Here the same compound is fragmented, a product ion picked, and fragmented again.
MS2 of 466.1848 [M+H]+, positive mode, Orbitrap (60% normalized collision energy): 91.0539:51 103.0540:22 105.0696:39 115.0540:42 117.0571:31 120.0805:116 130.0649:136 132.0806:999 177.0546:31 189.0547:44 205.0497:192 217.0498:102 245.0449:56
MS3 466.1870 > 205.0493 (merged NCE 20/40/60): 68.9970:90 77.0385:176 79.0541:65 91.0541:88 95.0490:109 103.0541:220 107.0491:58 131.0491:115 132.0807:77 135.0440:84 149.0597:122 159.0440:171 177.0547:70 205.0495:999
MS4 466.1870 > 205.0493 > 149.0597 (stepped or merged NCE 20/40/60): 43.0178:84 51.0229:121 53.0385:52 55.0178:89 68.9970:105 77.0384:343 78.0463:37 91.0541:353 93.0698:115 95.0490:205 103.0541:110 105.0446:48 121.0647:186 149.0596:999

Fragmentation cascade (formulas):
C26H28NO7+ -(C15H19NO3)-> C11H9O4+ -(C2O2)-> C9H9O2+
{"formula": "C26H27NO7", "class": "Carboxylic acids and derivatives", "smiles": "Cc1cc(=O)oc2c3c(cc(OCC(=O)NC(Cc4ccccc4)C(=O)O)c12)OC(C)(C)CC3"}
